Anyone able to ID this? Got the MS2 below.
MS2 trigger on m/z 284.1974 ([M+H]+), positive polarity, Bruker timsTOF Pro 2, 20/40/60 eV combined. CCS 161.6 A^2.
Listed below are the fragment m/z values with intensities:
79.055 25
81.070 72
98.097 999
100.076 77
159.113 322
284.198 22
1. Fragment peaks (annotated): 159.113 C7H15N2O2+, 100.076 C5H10NO+, 98.097 C6H12N+
2. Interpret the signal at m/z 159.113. C7H15N2O2+
3. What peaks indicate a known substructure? 100.076 = methylene-morpholinium
4. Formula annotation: C14H25N3O3
5. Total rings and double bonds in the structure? 4
6. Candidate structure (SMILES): CC(=O)NCC1CN(C(=O)C2(N)CCCCC2)CCO1
7. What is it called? N-{[4-(1-aminocyclohexanecarbonyl)morpholin-2-yl]methyl}acetamide
